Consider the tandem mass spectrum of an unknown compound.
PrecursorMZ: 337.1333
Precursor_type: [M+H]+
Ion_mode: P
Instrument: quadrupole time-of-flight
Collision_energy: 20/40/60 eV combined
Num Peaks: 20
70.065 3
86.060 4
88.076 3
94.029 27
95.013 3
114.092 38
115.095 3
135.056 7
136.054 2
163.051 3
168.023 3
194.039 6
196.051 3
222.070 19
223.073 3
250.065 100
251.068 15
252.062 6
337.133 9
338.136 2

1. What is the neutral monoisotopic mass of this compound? 336.1256
2. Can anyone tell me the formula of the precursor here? C15H21N4O3S+
3. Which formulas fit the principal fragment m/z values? 250.065 C11H12N3O2S+, 114.092 C6H12NO+, 94.029 C5H4NO+
4. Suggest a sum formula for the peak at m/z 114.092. C6H12NO+
5. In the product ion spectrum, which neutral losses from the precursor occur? C4H9NO (morpholine) to 250.065
6. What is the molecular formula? C15H20N4O3S
7. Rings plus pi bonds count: 8
8. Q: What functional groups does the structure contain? amide, thioether, morpholine, furan
9. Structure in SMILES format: CCn1c(SC(C)C(=O)N2CCOCC2)nnc1-c1ccco1
